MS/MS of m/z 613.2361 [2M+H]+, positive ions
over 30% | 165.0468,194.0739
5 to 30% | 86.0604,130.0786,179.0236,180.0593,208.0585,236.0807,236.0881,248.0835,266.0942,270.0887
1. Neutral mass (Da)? 306.1135
2. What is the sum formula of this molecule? C16H19ClN2O2
3. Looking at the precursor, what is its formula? C32H39Cl2N4O4+
4. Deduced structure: CC(=O)N1CC(C(=O)N2CCCC2c2ccccc2Cl)C1
5. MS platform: Bruker timsTOF Pro 2
6. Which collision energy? 60 eV
7. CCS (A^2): 239.2
